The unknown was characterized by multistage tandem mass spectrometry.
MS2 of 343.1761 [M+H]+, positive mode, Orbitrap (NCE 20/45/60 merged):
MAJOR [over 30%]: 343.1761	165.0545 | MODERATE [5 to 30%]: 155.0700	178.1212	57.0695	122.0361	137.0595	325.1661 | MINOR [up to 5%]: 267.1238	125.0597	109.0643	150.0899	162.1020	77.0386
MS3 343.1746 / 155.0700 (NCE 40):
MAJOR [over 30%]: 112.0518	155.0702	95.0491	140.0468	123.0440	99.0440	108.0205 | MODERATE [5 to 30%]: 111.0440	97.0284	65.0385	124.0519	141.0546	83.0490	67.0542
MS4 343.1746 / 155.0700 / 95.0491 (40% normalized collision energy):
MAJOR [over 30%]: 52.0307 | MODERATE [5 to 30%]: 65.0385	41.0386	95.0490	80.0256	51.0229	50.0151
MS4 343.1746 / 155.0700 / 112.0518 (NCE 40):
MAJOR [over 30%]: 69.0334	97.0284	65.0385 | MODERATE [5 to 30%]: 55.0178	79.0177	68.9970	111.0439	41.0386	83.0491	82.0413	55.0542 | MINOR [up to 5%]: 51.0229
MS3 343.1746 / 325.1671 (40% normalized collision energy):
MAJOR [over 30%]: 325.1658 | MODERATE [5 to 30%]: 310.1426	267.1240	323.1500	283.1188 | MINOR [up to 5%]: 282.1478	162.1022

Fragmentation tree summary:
C18H23N4O3+, minus H2O gives C18H21N4O2+
Q: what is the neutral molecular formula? C18H22N4O3
Top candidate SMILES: COc1cc(OC)cc(C(=O)NCc2ccnc(N3CCCC3)n2)c1
